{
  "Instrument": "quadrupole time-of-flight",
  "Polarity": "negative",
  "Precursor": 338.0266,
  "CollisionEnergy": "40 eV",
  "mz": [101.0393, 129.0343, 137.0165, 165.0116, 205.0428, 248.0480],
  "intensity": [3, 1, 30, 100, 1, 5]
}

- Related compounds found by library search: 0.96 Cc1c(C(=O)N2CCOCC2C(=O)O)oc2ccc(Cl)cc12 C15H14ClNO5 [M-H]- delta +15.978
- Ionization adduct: [M-H]-
- Which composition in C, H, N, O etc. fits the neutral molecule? C15H14ClNO4S
- Main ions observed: 248.0480 C13H11ClNO2-; 165.0116 C9H6ClO-; 137.0165 C8H6Cl-; 101.0393 C8H5-
- Substructures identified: carboxylic acid, amide, thioether, benzene ring, furan, aryl chloride
- Canonical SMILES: Cc1c(C(=O)NC2(C(=O)O)CCSC2)oc2ccc(Cl)cc12
- Proposed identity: 3-(5-chloro-3-methyl-1-benzofuran-2-amido)thiolane-3-carboxylic acid
